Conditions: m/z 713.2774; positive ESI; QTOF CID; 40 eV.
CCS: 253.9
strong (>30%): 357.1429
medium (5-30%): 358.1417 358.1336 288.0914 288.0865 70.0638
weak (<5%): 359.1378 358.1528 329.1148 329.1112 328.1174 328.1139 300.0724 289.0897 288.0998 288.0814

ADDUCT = [2M+H]+
NEUTRAL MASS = 356.1348
FORMULA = C17H19F3N2O3
DIAGNOSTIC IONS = 70.0638 = pyrrolinium (proline/pyrrolidine immonium)
SMILES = Cc1ccc(NC(=O)C2CC(=O)N(C3CC3)C2)c(OCC(F)(F)F)c1
